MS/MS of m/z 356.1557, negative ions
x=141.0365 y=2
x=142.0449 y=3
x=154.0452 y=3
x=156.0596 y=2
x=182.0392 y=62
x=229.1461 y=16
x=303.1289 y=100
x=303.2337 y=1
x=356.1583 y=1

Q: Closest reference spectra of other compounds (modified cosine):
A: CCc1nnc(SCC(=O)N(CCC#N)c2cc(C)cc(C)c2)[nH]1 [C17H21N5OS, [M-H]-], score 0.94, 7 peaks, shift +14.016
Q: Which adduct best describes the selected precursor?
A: [M-H]-
Q: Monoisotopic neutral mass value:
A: 357.1623
Q: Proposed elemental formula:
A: C18H23N5OS
Q: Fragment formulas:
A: 303.1289 C15H19N4OS-; 182.0392 C7H8N3OS-
Q: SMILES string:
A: C(CC)c1nnc(SCC(=O)N(CCC#N)c2cc(C)cc(C)c2)[nH]1
Q: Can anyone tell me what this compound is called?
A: N-(2-cyanoethyl)-N-(3,5-dimethylphenyl)-2-[(5-propyl-4H-1,2,4-triazol-3-yl)sulfanyl]acetamide
Q: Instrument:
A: Bruker timsTOF Pro 2
Q: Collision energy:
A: 20 eV
Q: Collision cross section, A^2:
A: 187.4
